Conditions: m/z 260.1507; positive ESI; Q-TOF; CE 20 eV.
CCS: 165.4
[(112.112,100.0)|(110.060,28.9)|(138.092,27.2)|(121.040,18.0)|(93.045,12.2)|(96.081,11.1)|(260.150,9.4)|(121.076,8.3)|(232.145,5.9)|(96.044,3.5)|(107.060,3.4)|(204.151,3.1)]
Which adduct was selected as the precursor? [M+H]+. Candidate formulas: C13H17N5O (+0.4 ppm), C13H25NS2 (+2.2 ppm), C11H22N3O2P (-5.9 ppm), C12H22ClN3O (-6.6 ppm); 8 CHNOPSFCl formulas within 10 ppm. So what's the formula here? C13H17N5O. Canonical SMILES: c12ccc(C(=O)N3CCC(C)CC3C)cn1nnn2. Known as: 2,4-dimethyl-1-{[1,2,3,4]tetrazolo[1,5-a]pyridine-6-carbonyl}piperidine.
